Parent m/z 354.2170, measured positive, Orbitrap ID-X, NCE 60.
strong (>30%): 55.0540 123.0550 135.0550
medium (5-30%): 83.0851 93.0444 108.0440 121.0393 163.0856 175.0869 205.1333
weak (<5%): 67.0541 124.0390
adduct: [M+H]+
formula: C21H27N3O2
groups: amide; alcohol; benzene ring; pyridine
smiles: CCC(CC)(CO)CNc1ncccc1C(=O)N1CCc2ccccc21
